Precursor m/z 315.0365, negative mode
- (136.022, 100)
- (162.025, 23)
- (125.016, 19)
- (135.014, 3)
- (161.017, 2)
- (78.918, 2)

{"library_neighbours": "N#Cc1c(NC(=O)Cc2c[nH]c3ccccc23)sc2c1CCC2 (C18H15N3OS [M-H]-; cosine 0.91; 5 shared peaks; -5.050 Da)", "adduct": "[M-H]-", "formula": "C16H13ClN2OS", "fragments": "135.014 C7H5NS-", "groups": "amide; nitrile; benzene ring; thiophene; aryl chloride", "smiles": "c1(Cl)ccc(CC(=O)Nc2sc3c(c2C#N)CCC3)cc1", "instrument": "Orbitrap ID-X", "collision_energy": "NCE 60%"}
